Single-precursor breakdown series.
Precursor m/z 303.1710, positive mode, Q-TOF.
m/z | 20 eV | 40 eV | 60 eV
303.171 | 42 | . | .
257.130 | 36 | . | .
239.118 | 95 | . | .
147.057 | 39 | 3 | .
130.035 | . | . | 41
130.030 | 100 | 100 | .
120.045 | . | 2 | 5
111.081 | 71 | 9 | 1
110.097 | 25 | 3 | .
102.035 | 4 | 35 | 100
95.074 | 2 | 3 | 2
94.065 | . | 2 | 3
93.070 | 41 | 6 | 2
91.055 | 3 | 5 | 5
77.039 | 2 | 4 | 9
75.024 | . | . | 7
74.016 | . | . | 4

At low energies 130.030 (C8H4NO+) dominates the spectrum; 102.035 (C7H4N+) does so at high energies.
Ionization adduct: [M+H]+. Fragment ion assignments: 257.130 C15H17N2O2+, 239.118 C15H15N2O+, 147.057 C8H7N2O+, 130.030 C8H4NO+, 111.081 C7H11O+, 110.097 C7H12N+, 102.035 C7H4N+, 93.070 C7H9+. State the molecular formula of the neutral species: C17H22N2O3. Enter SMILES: CCOC1CC(CO)(NC(=O)c2cccc(C#N)c2)C1(C)C.
